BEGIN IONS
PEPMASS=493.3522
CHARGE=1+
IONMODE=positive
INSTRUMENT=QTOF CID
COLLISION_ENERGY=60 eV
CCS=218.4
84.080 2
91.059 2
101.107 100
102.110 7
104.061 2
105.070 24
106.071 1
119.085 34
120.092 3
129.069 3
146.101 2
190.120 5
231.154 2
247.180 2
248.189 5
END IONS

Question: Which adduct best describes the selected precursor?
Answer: [2M+H]+
Question: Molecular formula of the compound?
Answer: C15H22N2O
Question: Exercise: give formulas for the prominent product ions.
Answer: 190.120 C12H16NO+, 129.069 C10H9+, 119.085 C9H11+, 105.070 C8H9+, 101.107 C5H13N2+
Question: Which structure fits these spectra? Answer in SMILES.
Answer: Cc1cccc(CCC(=O)N2CCNC(C)C2)c1
